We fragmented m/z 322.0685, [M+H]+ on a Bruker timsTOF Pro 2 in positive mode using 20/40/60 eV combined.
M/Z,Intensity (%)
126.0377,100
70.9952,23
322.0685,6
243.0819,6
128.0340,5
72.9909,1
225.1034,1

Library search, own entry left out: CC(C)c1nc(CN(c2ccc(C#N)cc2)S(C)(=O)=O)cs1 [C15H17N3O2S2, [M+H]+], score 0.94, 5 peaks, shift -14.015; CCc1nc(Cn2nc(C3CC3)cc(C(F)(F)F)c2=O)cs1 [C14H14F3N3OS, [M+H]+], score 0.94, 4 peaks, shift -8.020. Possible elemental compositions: C10H12FN3O8 (+1.2 ppm), C14H15N3O2S2 (+2.0 ppm), C13H11F4NO4 (-3.7 ppm), C10H12F5NO5 (-7.3 ppm); 74 CHNOPSFCl formulas within 10 ppm. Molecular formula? C14H15N3O2S2. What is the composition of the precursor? C14H16N3O2S2+. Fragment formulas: 243.0819 C13H13N3S+; 126.0377 C6H8NS+. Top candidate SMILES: N(Cc1csc(CC)n1)(c1ccc(C#N)cc1)S(C)(=O)=O. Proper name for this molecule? N-(4-cyanophenyl)-N-[(2-ethyl-1,3-thiazol-4-yl)methyl]methanesulfonamide.
